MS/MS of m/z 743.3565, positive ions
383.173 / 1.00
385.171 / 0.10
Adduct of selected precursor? [2M+Na]+. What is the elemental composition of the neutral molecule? C15H28N4O4S. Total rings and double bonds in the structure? 4. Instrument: Bruker timsTOF Pro 2. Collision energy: 20/40/60 eV combined. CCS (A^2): 266.1.
